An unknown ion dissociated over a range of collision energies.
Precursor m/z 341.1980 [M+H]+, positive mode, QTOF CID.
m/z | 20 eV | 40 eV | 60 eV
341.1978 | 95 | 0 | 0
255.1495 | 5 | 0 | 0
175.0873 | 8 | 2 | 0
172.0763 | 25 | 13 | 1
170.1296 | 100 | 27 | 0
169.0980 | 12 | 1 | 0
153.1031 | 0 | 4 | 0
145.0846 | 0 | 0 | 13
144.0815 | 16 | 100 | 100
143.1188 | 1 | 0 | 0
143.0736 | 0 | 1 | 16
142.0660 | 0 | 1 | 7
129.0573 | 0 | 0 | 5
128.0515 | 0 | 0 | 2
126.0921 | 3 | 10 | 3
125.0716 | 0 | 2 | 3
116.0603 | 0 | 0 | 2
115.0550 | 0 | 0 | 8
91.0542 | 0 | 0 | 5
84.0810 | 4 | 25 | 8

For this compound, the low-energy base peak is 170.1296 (C8H16N3O+) and the high-energy base peak is 144.0815 (C10H10N+).
{"formula": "C19H24N4O2", "smiles": "Cc1ccc2c(CC(=O)N3CCC(N4CCNC4=O)CC3)c[nH]c2c1"}
